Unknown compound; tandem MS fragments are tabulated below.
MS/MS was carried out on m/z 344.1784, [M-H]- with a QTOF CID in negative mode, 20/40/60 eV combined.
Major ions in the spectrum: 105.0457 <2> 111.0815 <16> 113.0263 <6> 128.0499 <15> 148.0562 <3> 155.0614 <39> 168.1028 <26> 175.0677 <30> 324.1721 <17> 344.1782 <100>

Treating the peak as [M-H]- leaves a neutral of 344.1784 + 1.0073 = 345.1857 Da.
37 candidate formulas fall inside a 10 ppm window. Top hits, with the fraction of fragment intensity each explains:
C19H24FN3O2 +1.2 ppm, 86%
C9H22F3N9O2 +2.4 ppm, 83%
C9H25F2N9OS -4.1 ppm, 55%
C14H27N5O3S +6.4 ppm, 63%
C15H20FN9 +9.0 ppm, 48%
C19H24FN3O2 (+1.2 ppm, RDBE 9) gives the best fit to the product ions.
Top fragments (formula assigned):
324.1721 C19H22N3O2-, loss of hydrogen fluoride (FH)
175.0677 C10H8FN2-, loss of C9H15NO2
168.1028 C9H14NO2-, loss of C10H9FN2
155.0614 C10H7N2-, loss of C9H16FNO2
111.0815 C7H11O-, loss of C12H12FN3O
Candidate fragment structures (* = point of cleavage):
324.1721 *c1ccc(-c2cnn(C)c2)cc1C(=O)NCC1(C)CCCCC1O
175.0677 *c1cc(-c2cnn(C)c2)ccc1F
168.1028 *C(=O)NCC1(C)CCCCC1O
155.0614 *c1ccc(-c2cnn(C)c2)cc1*
Everything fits Cn1cc(-c2ccc(F)c(C(=O)NCC3(C)CCCCC3O)c2)cn1, a C19H24FN3O2 molecule.
